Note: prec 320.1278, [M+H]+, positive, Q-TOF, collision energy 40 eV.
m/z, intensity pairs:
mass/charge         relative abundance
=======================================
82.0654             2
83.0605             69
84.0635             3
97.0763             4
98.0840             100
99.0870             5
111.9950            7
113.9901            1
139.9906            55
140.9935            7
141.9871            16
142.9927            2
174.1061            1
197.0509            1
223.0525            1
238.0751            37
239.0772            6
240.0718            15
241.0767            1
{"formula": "C15H18ClN5O", "smiles": "n1ccn(C)c1C1CN(C(=O)c2ccncc2Cl)CCN1C"}
